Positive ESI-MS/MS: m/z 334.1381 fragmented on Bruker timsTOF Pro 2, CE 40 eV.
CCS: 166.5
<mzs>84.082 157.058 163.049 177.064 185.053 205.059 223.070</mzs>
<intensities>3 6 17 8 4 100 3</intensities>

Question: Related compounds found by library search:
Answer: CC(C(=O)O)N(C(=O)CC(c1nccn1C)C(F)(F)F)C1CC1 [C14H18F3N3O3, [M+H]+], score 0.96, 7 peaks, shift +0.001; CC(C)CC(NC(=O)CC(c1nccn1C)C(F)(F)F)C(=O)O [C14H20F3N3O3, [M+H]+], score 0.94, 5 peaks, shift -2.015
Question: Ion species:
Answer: [M+H]+
Question: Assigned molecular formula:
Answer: C14H18F3N3O3
Question: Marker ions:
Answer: 84.082 = tetrahydropyridinium (piperidine type)
Question: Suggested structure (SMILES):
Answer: Cn1ccnc1C(CC(=O)N1CCCCC1C(=O)O)C(F)(F)F
